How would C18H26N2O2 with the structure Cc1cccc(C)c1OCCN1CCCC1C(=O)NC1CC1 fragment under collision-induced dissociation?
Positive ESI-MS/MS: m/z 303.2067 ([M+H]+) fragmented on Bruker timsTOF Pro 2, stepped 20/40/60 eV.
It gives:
|M/Z|Abund|ion|
|---:|---:|---:|
|68.050|41|C4H6N+|
|69.058|48|C4H7N+|
|70.065|39|C4H8N+|
|82.065|86|C5H8N+|
|96.081|274|C6H10N+|
|97.089|325|C6H11N+|
|105.070|38|C8H9+|
|149.097|64|C10H13O+|
|181.134|24|C10H17N2O+|
|218.155|1000|C14H20NO+|
|303.207|336|C18H27N2O2+|
Collision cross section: 176.4
